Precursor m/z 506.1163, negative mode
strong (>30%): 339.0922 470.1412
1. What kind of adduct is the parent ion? [M+Cl]-
2. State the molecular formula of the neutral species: C23H25N3O6S
3. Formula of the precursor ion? C23H25ClN3O6S-
4. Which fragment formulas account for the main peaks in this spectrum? 470.1412 C23H24N3O6S-
5. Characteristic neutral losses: ClH (hydrogen chloride) to 470.1412
6. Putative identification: N-(2,4-dimethoxyphenyl)-1-[(2-oxo-1,2-dihydroquinolin-6-yl)sulfonyl]piperidine-4-carboxamide
7. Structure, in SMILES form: COc1ccc(NC(=O)C2CCN(S(=O)(=O)c3ccc4[nH]c(=O)ccc4c3)CC2)c(OC)c1
8. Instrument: Orbitrap ID-X
9. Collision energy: NCE 20
